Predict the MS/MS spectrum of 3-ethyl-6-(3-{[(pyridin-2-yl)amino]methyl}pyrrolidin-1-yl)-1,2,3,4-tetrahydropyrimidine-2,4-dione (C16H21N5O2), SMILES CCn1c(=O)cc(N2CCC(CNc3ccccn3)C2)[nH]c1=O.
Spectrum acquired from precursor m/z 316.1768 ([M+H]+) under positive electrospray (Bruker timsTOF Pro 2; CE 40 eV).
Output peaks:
**intermediate** 159.0920 [C10H11N2+],204.1132 [C11H14N3O+],245.1400
**dominant** 107.0607 [C6H7N2+],133.0764 [C8H9N2+],161.1079 [C10H13N2+],178.1342 [C10H16N3+],228.1134
